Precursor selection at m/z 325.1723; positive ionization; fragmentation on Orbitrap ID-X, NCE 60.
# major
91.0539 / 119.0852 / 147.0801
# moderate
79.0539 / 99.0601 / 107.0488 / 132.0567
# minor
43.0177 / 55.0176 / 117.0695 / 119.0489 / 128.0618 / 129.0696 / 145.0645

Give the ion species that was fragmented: [M+H]+. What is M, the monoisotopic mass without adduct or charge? 324.1649. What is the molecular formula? C17H22F2N2O2. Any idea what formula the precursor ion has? C17H23F2N2O2+. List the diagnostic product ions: 91.0539 = benzyl/tropylium. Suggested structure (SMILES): O=C(NCC1CCOc2ccccc21)NC1CCC(F)(F)CC1.
